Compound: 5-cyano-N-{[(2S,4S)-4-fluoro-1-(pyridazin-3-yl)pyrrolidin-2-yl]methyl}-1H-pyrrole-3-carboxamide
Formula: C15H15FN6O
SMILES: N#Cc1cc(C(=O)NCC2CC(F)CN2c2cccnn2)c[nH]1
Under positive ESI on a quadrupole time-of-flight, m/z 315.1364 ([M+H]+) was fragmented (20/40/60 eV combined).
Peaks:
315.1370	100
180.0938	94
160.0874	62
119.0244	44
197.1202	39
82.0652	16
295.1305	15
96.0557	9
Collision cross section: 175.8
